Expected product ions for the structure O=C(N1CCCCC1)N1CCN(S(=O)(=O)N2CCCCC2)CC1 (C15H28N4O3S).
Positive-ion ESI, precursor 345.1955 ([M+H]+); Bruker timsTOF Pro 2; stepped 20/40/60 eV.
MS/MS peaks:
Mass | intensity | Ion
:--- | :--- | :---
69.0702 | 0.14 | C5H9+
84.0810 | 0.04 | C5H10N+
112.0765 | 1.00 | C6H10NO+
260.1068 | 0.18 | C10H18N3O3S+
345.1962 | 0.41 | C15H29N4O3S+
